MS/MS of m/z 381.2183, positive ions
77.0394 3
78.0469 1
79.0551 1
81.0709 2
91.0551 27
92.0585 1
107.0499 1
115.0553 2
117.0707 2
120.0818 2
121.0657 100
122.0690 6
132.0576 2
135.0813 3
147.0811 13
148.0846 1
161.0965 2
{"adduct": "[M+H]+", "neutral_mass": "380.2100", "candidate_formulas": "C23H28N2O3 (+2.7 ppm), C21H30F2N2S (+3.3 ppm), C19H32F3O2P (+4.8 ppm), C19H34ClFO4 (-5.1 ppm), C17H29N6O2P (+5.4 ppm); 51 CHNOPSFCl formulas within 10 ppm", "formula": "C23H28N2O3", "diagnostic_ions": "91.0551 = benzyl/tropylium; 77.0394 = phenyl", "smiles": "COc1ccc(C2CCCCCN2C(=O)CNC(=O)Cc2ccccc2)cc1", "instrument": "Bruker timsTOF Pro 2", "collision_energy": "60 eV", "ccs": "188.4"}
